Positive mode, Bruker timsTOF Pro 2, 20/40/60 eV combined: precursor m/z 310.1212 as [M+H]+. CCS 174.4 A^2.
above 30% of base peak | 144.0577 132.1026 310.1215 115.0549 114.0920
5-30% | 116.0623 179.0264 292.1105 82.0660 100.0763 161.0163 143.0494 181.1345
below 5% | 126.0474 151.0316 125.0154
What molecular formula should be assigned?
C16H20ClNO3
Ring/double-bond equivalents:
7
Proposed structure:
COC1CC(CO)N(C(=O)C2CC2c2cccc(Cl)c2)C1
